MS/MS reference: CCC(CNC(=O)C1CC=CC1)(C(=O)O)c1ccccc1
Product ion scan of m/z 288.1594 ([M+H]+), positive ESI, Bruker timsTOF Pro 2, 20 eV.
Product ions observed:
95.0499 33 C6H7O+
124.0768 35 C7H10NO+
148.1131 666 C10H14N+
194.1186 32 C11H16NO2+
242.1548 999 C16H20NO+
270.1497 153 C17H20NO2+
